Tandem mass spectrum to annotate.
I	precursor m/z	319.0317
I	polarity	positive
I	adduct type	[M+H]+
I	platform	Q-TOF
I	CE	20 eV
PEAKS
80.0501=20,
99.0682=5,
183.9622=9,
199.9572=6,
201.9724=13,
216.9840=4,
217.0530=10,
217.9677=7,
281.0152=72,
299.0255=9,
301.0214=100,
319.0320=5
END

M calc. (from [M+H]+): 319.0317 - 1.0073 = 318.0244 Da
Of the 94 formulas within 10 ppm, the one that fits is C12H12ClFN2O3S (+1.0 ppm, RDBE 7).
Fragment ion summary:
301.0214 C12H11ClFN2O2S+, loss of water (H2O)
299.0255 C12H12ClN2O3S+, loss of hydrogen fluoride (FH)
201.9724 C7H5ClNO2S+, loss of C5H8FNO
199.9572 C7H3ClNO2S+, loss of C5H10FNO
183.9622 C7H3ClNOS+, loss of C5H10FNO2
99.0682 C5H9NO+, loss of C7H4ClFNO2S
Fragment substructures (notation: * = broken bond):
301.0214 *CC1CC(F)CN1S(=O)(=O)c1cccc(Cl)c1C#N
299.0255 *C1CC(CO)N(S(=O)(=O)c2cccc(Cl)c2C#N)C1
201.9724 *S(=O)(=O)c1cccc(Cl)c1C#N
199.9572 *S(=O)(=O)c1cccc(Cl)c1C#N
Taken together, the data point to N#Cc1c(Cl)cccc1S(=O)(=O)N1CC(F)CC1CO (C12H12ClFN2O3S).
